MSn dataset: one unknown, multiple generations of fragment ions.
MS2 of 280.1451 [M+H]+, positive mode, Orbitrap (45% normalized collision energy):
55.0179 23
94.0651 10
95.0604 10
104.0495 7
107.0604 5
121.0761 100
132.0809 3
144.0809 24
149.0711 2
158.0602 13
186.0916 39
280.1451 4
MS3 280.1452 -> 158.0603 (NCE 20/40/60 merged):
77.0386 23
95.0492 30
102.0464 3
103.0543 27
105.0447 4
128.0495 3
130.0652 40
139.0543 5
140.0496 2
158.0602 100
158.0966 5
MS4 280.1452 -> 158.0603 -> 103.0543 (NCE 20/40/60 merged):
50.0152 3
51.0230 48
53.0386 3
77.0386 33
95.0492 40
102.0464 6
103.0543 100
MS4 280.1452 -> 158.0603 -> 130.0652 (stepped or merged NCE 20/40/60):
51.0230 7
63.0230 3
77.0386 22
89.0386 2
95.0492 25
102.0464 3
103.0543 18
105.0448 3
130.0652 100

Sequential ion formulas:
C17H18N3O+ -(C7H10N2)-> C10H8NO+ -(C2HNO)-> C8H7+
C17H18N3O+ -(C7H10N2)-> C10H8NO+ -(CO)-> C9H8N+
{"formula": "C17H17N3O", "class": "Organoheterocyclic compounds > Indoles and derivatives > N-alkylindoles", "smiles": "Cn1cc(C(=O)C2CCc3nc[nH]c3C2)c2ccccc21", "name": "Ramosetron"}
